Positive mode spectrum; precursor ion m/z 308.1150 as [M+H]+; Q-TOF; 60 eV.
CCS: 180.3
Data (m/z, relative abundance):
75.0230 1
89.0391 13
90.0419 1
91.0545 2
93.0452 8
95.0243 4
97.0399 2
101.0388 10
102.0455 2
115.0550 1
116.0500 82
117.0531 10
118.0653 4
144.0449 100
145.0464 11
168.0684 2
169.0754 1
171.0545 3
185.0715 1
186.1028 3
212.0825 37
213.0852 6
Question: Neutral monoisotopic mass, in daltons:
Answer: 307.1069
Question: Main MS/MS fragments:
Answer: 212.0825 C12H10N3O+, 95.0243 C4H3N2O+, 93.0452 C5H5N2+
Question: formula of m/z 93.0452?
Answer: C5H5N2+
Question: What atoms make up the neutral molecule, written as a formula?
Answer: C16H13N5O2
Question: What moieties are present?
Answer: amide, benzene ring, pyrimidine
Question: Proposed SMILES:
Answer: Cc1nccc(-c2cccc(NC(=O)c3ccc(=O)[nH]n3)c2)n1
